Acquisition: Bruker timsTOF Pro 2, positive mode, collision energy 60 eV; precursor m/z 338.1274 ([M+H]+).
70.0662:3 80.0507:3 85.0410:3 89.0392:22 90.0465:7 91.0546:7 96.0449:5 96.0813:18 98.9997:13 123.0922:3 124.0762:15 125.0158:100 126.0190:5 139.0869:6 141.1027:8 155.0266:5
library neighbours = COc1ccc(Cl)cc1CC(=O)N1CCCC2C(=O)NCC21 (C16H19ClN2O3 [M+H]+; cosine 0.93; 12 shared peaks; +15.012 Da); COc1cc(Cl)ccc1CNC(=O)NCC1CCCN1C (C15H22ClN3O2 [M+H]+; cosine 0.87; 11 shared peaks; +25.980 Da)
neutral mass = 337.1193
formula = C16H20ClN3O3
fragments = 141.1027 C7H13N2O+; 139.0869 C7H11N2O+; 125.0158 C7H6Cl+; 124.0762 C7H10NO+; 98.9997 C5H4Cl+; 96.0813 C6H10N+; 91.0546 C7H7+; 89.0392 C7H5+
smiles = c1c(Cl)ccc(OC)c1CNC(=O)N1CCCC2C(=O)NCC21
